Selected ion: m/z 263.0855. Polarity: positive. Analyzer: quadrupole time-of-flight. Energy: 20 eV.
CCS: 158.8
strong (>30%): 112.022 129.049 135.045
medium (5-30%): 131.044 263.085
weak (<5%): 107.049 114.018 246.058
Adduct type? [M+H]+. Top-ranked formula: C13H14N2O2S. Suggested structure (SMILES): Cc1ccc(O)c(C(=O)NCc2nc(C)cs2)c1.
